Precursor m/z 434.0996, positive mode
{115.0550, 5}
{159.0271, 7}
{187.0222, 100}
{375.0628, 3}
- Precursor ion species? [M+H]+
- Proposed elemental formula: C23H19N3O2S2
- Major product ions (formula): 375.0628 C21H15N2OS2+; 187.0222 C11H7OS+; 159.0271 C10H7S+
- Sum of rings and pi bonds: 16
- Molecular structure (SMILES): CC(=O)NCc1ccc(-c2csc(NC(=O)c3sccc3-c3ccccc3)n2)cc1
- Which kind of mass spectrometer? Bruker timsTOF Pro 2
- Collision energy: 40 eV
- CCS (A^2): 208.8
